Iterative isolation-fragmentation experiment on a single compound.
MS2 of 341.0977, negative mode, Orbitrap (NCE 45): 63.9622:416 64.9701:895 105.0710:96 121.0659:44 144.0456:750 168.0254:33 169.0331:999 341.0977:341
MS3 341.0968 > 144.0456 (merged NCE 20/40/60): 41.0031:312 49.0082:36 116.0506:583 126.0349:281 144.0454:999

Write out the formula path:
C18H17N2O3S- -(C9H11NO2S)-> C9H6NO-
Q: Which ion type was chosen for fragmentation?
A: [M-H]-
Q: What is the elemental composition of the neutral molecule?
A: C18H18N2O3S
Q: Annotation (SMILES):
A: Cc1ccc(S(=O)(=O)NCc2cncc(-c3ccco3)c2)cc1C
